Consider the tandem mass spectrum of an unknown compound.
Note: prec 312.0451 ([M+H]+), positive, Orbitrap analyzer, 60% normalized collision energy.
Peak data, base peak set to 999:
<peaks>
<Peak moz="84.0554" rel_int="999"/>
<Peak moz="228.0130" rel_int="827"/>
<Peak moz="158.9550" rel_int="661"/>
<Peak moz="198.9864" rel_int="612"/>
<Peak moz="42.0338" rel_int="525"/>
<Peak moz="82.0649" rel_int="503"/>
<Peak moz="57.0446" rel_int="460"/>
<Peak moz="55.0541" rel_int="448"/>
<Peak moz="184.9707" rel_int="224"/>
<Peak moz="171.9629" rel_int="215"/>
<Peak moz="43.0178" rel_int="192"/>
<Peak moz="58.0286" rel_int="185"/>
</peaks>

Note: [M+H]+ assumed; M = 312.0451 - 1.0073 = 311.0378 Da.
Allowing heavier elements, C11H14BrN5O fits at -1.1 ppm (RDBE 7).
Explained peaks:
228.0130 C8H11BrN3+, loss of C3H4N2O
198.9864 C7H8BrN2+, loss of C4H7N3O
158.9550 C4H4BrN2+, loss of C7H11N3O
84.0554 C3H6N3+, loss of C8H9BrN2O
42.0338 C2H4N+, loss of C9H11BrN4O
Which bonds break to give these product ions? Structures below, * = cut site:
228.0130 *CN1CC(Cn2cc(Br)cn2)C1
198.9864 *CC(C*)Cn1cc(Br)cn1
158.9550 *Cn1cc(Br)cn1
The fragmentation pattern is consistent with Cc1nc(CN2CC(Cn3cc(Br)cn3)C2)no1, formula C11H14BrN5O.
